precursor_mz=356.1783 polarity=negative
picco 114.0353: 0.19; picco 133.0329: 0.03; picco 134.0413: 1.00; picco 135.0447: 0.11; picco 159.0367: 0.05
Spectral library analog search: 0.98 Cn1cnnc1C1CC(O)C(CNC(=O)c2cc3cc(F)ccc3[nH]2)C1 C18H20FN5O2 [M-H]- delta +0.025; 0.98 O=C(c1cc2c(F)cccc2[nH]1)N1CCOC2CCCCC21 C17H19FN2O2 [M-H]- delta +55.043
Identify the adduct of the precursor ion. [M-H]-
Which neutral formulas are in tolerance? C20H24FN3O2 (+0.9 ppm), C15H27F4N3S (-1.7 ppm), C19H29ClFNO2 (-4.2 ppm); 46 CHNOPSFCl formulas within 10 ppm
Chemical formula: C20H24FN3O2
Formula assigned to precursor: C20H23FN3O2-
Give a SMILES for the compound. O=C(c1cc2cc(F)ccc2[nH]1)N1CCC(C(=O)N2CCCCC2)CC1
MS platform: Bruker timsTOF Pro 2
Energy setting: 60 eV
CCS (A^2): 184.2
